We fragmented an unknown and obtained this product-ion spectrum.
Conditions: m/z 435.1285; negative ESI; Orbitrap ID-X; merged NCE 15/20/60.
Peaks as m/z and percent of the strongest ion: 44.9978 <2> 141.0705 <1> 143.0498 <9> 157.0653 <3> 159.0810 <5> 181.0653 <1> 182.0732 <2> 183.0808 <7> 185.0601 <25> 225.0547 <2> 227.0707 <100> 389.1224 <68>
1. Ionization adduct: [M+HCOO]-
2. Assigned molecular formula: C20H22O8
3. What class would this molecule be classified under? Phenylpropanoids and polyketides > Stilbenes > Stilbene glycosides
4. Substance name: Resveratrol 3-Glucoside
5. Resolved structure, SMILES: OCC1OC(Oc2cc(O)cc(C=Cc3ccc(O)cc3)c2)C(O)C(O)C1O
